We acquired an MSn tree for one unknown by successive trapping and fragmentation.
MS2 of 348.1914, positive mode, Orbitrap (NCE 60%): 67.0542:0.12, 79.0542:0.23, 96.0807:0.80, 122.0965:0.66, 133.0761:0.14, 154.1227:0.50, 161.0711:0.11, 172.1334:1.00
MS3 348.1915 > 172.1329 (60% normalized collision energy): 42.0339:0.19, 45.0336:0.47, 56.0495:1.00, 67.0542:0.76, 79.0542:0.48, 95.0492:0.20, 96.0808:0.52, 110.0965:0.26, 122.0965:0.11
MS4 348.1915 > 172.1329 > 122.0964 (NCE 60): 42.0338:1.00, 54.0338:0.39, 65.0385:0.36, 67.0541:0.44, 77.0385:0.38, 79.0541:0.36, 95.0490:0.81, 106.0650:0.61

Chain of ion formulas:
C18H26N3O4+ -(C9H8N2O2)-> C9H18NO2+ -(CH6O2)-> C8H12N+
Adduct	[M+H]+
Formula	C18H25N3O4
Smiles	COCC1(O)CCN(C(C)C(=O)N2CC(=O)Nc3ccccc32)CC1
